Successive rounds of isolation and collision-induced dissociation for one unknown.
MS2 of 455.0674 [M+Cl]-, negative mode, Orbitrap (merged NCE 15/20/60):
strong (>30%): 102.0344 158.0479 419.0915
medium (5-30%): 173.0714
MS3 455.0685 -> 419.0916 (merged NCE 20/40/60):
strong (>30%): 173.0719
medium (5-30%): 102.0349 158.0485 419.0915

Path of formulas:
C22H17Cl2N4O3- -(ClH)-> C22H16ClN4O3-
- State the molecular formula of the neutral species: C22H17ClN4O3
- Candidate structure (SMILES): c1(Cl)cc(NC(=O)Cc2nn(C)c(=O)c3ccccc23)ccc1Oc1ccncc1
